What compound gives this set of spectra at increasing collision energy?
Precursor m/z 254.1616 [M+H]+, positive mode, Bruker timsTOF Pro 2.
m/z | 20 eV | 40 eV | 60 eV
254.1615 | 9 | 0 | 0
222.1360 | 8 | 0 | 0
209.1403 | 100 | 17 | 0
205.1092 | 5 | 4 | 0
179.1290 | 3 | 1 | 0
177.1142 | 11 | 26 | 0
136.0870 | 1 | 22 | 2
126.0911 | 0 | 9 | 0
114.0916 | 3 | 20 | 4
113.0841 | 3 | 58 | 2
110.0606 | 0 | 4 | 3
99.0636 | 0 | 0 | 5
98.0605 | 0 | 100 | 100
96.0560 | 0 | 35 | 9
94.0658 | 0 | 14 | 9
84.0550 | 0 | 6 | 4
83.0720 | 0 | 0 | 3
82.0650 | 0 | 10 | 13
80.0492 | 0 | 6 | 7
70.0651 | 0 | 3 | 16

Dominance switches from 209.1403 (C10H17N4O+) to 98.0605 (C5H8NO+) across the collision energy range.
What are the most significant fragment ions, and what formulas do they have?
209.1403 C10H17N4O+; 177.1142 C9H13N4+; 136.0870 C7H10N3+; 114.0916 C6H12NO+; 113.0841 C4H9N4+; 98.0605 C5H8NO+; 96.0560 C4H6N3+; 94.0658 C6H8N+
Q: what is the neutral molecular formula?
C11H19N5O2
What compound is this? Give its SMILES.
COCC1(C(N)=O)CCCN1Cc1nc(C)n[nH]1
